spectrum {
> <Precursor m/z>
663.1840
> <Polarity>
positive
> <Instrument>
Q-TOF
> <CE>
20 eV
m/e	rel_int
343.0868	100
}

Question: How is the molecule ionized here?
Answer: [2M+Na]+
Question: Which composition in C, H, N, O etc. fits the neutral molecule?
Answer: C16H14F2N2O3
